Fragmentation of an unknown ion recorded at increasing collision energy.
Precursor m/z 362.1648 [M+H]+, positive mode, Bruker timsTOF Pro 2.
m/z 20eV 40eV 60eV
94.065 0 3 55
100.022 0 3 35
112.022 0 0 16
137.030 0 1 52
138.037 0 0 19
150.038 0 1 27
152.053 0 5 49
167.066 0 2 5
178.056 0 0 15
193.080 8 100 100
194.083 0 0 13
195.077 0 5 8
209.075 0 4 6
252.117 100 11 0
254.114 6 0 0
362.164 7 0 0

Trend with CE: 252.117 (C12H18N3OS+) dominant early, 193.080 (C10H13N2S+) dominant late.
1. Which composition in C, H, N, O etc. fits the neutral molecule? C17H23N5O2S
2. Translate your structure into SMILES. CC(=O)NC1(c2nc(C)cs2)CCN(C(C)c2nc(C3CC3)no2)C1
